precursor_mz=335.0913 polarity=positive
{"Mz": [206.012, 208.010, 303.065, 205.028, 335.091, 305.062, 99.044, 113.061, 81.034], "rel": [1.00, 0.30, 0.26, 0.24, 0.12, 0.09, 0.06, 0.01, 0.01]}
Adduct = [M+H]+
Neutral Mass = 334.0833
Candidate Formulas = C15H15ClN4O3 (+2.3 ppm), C13H11FN6O4 (+4.3 ppm), C10H12F6N4O2 (-7.2 ppm), C10H13ClF2N8O (-8.6 ppm), C11H16F5N2O2P (-8.8 ppm); 98 CHNOPSFCl formulas within 10 ppm
Formula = C15H15ClN4O3
Precursor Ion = C15H16ClN4O3+
Fragments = 303.065 C14H12ClN4O2+; 206.012 C9H5ClN3O+; 99.044 C5H7O2+
Smiles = c1cc(Cl)cc(C(=O)NCC2(C(=O)OC)CC2)c1-n1cncn1
Instrument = Bruker timsTOF Pro 2
Collision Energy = 20 eV
Ccs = 177.0
